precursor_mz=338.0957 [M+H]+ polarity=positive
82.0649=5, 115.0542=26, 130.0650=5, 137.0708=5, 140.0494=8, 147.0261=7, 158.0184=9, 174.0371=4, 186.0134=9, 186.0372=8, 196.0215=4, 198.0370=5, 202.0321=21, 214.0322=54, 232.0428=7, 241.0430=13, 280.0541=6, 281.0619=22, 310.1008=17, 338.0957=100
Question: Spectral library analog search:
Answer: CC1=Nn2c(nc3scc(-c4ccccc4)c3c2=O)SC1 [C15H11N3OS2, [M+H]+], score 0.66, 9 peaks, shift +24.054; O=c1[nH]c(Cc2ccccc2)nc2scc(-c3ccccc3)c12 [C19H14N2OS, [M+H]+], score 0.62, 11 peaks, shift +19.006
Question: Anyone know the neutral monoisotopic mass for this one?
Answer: 337.0885
Question: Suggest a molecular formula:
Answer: C18H15N3O2S
Question: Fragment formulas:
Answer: 310.1008 C17H16N3OS+, 280.0541 C15H10N3OS+, 82.0649 C5H8N+
Question: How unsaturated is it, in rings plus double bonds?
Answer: 13
Question: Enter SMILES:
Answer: CCCc1nc(-c2nc3scc(-c4ccccc4)c3c(=O)[nH]2)co1
Question: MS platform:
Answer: Orbitrap ID-X, MSn scans merged into one pseudo-MS2
Question: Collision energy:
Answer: NCE 20/40/45/60 merged
